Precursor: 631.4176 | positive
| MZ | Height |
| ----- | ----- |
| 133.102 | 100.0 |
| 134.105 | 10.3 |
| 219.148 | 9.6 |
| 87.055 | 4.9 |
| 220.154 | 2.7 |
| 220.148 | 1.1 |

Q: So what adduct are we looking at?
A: [2M+H]+
Q: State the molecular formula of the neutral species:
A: C17H25N5O
Q: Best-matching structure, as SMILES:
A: CCc1nncn1CCNC(=O)NCc1c(C)cc(C)cc1C
Q: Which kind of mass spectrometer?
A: Bruker timsTOF Pro 2
Q: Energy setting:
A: 60 eV
Q: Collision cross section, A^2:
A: 246.3
